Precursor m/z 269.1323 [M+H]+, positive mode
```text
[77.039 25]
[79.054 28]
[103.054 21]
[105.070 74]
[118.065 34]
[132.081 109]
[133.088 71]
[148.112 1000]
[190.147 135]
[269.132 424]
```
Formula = C13H20N2O2S
Fragments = 190.147 C12H18N2+, 148.112 C10H14N+, 133.088 C9H11N+, 132.081 C9H10N+, 118.065 C8H8N+, 105.070 C8H9+
Diagnostic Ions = 77.039 = phenyl
Smiles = N1(S(C)(=O)=O)CCN(c2cccc(C)c2C)CC1
Name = 1-(2,3-dimethylphenyl)-4-methanesulfonylpiperazine
Instrument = Bruker timsTOF Pro 2
Collision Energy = stepped 20/40/60 eV
Ccs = 157.6
